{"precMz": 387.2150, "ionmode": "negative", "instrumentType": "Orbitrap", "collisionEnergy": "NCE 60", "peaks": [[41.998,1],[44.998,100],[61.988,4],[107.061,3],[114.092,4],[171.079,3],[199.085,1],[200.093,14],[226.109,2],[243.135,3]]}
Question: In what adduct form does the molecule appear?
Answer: [M+HCOO]-
Question: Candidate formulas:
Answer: C18H26N6O (0.0 ppm), C23H28F2 (+2.6 ppm), C17H30F4O2 (-4.1 ppm), C16H31N4O2P (-4.9 ppm); 13 CHNOPSFCl formulas within 5 ppm
Question: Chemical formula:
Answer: C18H26N6O
Question: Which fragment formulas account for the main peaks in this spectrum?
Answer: 114.092 C6H12NO-
Question: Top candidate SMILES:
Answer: CCC(CC)C(=O)NCCNc1ccc(Nc2cccc(C)n2)nn1
